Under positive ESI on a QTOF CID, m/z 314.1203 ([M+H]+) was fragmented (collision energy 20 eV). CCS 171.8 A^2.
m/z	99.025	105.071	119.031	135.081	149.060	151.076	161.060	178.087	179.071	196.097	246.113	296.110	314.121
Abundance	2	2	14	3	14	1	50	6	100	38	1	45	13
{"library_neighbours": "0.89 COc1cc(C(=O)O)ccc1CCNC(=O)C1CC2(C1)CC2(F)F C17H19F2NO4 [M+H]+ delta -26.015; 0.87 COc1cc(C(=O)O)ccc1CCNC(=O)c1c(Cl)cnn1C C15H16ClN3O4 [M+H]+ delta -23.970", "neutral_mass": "313.1126", "candidate_formulas": "C13H20ClN5S (+0.7 ppm), C15H17F2NO4 (+1.5 ppm), C11H24NO5PS (+5.6 ppm), C12H21F2NO4S (-9.3 ppm), C14H19NO7 (-10.0 ppm); 41 CHNOPSFCl formulas within 10 ppm", "formula": "C15H17F2NO4", "precursor_ion": "C15H18F2NO4+", "groups": "carboxylic acid, amide, methoxy, benzene ring", "smiles": "FC1(F)C(C)C1C(=O)NCCc1ccc(C(=O)O)cc1OC"}
